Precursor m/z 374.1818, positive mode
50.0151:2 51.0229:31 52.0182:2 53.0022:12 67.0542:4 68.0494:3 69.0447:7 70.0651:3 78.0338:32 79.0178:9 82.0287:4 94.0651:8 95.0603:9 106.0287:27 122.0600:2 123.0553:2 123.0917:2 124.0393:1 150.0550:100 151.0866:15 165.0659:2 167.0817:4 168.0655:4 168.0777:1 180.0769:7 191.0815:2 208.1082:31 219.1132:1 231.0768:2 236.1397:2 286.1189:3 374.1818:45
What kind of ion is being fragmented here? [M+H]+. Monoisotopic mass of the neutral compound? 373.1750. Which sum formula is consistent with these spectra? C18H23N5O4. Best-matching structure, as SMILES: O1CCOc2cnc(CNC3CCN(c4cc(=O)n(C)c(=O)n4C)C3)cc21. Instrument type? Orbitrap ID-X, MSn scans merged into one pseudo-MS2. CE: merged NCE 20/40/45/60.
